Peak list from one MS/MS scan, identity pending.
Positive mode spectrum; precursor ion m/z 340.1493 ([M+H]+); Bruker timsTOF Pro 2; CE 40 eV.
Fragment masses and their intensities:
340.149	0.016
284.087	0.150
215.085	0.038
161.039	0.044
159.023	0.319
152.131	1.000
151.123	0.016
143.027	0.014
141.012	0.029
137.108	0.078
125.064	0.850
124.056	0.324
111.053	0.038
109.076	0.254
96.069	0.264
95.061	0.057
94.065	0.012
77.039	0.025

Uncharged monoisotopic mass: 339.1417. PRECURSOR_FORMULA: C16H23FN3O2S+. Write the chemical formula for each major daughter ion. 152.131 C9H16N2+, 124.056 C7H7FN+, 96.069 C5H8N2+. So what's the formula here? C16H22FN3O2S. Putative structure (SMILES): c1(S(=O)(=O)N(C)c2ccccc2F)c(C)nn(CC(C)C)c1C.
